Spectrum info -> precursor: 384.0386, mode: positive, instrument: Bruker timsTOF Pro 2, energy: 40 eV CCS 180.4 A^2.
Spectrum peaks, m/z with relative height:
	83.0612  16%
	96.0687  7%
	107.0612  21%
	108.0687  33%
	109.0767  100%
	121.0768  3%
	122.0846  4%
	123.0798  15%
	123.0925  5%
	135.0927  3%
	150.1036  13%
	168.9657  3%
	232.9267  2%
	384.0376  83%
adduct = [M+H]+
formula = C15H18BrN3O2S
smiles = Cc1ccc(S(=O)(=O)N2CCC(c3nccn3C)C2)cc1Br
